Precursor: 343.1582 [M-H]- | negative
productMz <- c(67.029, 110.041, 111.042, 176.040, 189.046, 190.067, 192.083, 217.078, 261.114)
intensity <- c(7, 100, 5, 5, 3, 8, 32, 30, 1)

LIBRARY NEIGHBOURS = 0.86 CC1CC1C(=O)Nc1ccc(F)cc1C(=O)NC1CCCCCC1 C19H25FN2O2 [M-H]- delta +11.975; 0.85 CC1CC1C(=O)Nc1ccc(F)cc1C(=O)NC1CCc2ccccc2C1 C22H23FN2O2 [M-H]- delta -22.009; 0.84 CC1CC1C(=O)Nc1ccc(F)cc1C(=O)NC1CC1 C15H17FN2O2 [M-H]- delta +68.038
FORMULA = C18H21FN4O2
PRECURSOR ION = C18H20FN4O2-
SMILES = CC1CC1C(=O)Nc1ccc(F)cc1C(=O)NCCCn1ccnc1
INSTRUMENT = Bruker timsTOF Pro 2
COLLISION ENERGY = 40 eV
CCS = 192.1
